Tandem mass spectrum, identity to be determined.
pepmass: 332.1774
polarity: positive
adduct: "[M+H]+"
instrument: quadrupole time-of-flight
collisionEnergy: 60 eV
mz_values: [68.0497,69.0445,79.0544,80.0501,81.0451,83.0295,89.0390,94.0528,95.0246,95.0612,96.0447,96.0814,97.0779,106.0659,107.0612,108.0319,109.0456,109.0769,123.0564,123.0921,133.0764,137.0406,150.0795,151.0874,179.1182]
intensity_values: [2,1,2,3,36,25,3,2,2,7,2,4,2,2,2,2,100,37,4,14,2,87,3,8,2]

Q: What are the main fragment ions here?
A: 137.0406 C8H6FO+, 123.0921 C7H11N2+, 109.0456 C7H6F+, 89.0390 C7H5+, 81.0451 C4H5N2+
Q: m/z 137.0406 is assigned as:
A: C8H6FO+
Q: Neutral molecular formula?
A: C18H22FN3O2
Q: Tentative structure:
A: CCn1cc(C2OCCCC2NC(=O)c2cccc(C)c2F)cn1
